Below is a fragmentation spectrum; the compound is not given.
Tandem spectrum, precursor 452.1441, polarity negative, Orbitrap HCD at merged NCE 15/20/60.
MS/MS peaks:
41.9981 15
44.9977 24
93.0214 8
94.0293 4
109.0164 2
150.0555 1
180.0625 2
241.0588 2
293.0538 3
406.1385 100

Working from [M+HCOO]-: M = 452.1441 - 44.9982 = 407.1459 Da.
Formula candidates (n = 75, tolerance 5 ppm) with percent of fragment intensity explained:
C16H26ClN3O7 -0.1 ppm, 100%
C20H20F3N3O3 +0.5 ppm, 100%
C18H17N9O3 +1.1 ppm, 100%
Coverage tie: C20H20F3N3O3 and C18H17N9O3. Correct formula C20H20F3N3O3, mass error +0.5 ppm, RDBE 11.
Here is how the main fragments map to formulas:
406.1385 C20H19F3N3O3-, loss of formic acid from the adduct (CH2O2)
293.0538 C14H8F3N2O2-, loss of C7H13NO3
94.0293 C5H4NO-, loss of C16H17F3N2O4
93.0214 C5H3NO-, loss of C16H18F3N2O4
41.9981 CNO-, loss of C20H21F3N2O4; cyanate
Solution: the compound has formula C20H20F3N3O3 and SMILES C1CN(C(=O)c2cncc(OC(C)C)c2)C(c2ccc(C(F)(F)F)cc2)C(=O)N1.
Stereochemical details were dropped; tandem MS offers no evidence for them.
